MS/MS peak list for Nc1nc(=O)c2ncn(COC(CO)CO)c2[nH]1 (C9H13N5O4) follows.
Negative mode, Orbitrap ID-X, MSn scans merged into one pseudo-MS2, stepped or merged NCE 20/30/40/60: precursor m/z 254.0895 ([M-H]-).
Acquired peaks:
254.088,999 = C9H12N5O4-
133.015,975 = C5HN4O-
150.042,910 = C5H4N5O-
66.010,623
108.020,286
162.042,212 = C6H4N5O-
119.036,186 = C5H3N4-
92.025,185
65.998,119
65.014,106
41.014,101
107.036,92 = C4H3N4-
126.031,78
78.010,61
80.025,35
41.998,32 = CNO-
120.020,31 = C5H2N3O-
67.030,27
90.010,25
106.028,24 = C4H2N4-
